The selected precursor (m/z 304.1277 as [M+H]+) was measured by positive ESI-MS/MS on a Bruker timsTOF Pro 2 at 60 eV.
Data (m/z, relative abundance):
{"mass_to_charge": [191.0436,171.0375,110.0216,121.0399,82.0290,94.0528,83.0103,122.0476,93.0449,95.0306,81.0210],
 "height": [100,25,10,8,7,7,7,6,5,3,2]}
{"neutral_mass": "303.1195", "precursor_ion": "C13H17F3N3O2+", "fragments": "191.0436 C7H6F3N2O+, 122.0476 C6H6N2O+, 121.0399 C6H5N2O+, 94.0528 C5H6N2+, 93.0449 C5H5N2+, 83.0103 C2H2F3+, 82.0290 C4H4NO+", "formula": "C13H16F3N3O2", "rdbe": "6", "groups": "amide; alcohol; pyrrolidine; pyrazole; trifluoromethyl", "name": "5-[3-methyl-1-(2,2,2-trifluoroethyl)-1H-pyrazole-4-carbonyl]-5-azaspiro[2.4]heptan-7-ol", "smiles": "Cc1nn(CC(F)(F)F)cc1C(=O)N1CC(O)C2(CC2)C1"}
